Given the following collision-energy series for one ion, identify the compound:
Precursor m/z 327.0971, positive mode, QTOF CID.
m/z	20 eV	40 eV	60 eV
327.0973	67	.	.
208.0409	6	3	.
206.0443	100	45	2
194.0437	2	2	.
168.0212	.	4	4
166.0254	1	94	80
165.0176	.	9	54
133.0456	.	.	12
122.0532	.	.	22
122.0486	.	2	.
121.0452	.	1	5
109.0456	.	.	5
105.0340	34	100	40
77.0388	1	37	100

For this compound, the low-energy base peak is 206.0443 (C11H9FNS+) and the high-energy base peak is 77.0388 (C6H5+).
Ionized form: [M+H]+. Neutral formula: C18H15FN2OS. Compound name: N-{[4-(4-fluorophenyl)-5-methyl-1,3-thiazol-2-yl]methyl}benzamide. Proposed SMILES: Cc1sc(CNC(=O)c2ccccc2)nc1-c1ccc(F)cc1.
